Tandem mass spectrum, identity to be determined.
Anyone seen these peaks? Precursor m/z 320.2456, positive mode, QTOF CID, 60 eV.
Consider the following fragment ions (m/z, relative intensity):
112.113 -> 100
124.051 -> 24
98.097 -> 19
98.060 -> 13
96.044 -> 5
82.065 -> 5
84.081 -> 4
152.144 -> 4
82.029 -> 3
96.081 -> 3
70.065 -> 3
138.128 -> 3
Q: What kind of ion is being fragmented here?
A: [M+H]+
Q: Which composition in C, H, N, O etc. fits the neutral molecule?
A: C17H29N5O
Q: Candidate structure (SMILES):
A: Cn1nncc1CC(=O)N1CCCC(CN2CCCCCC2)C1
